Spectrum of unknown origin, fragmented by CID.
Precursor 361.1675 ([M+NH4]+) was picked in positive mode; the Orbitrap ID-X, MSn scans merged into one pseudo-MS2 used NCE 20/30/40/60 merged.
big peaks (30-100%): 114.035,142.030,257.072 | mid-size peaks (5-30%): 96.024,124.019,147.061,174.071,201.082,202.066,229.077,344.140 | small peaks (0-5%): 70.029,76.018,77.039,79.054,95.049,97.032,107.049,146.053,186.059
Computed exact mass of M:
343.1332
Precursor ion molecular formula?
C18H22FN4O3+
Main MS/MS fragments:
344.140 C18H19FN3O3+; 257.072 C14H10FN2O2+; 229.077 C13H10FN2O+
What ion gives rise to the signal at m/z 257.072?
C14H10FN2O2+
Which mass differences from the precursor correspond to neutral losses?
H3N (ammonia from the adduct) to 344.140
Characteristic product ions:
77.039 = phenyl
Formula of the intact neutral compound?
C18H18FN3O3
Compute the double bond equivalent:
11
Substructure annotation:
amide, benzene ring, pyridine, morpholine, aryl fluoride
Annotated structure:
Cc1ccc(NC(=O)c2ccc(F)cn2)cc1C(=O)N1CCOCC1
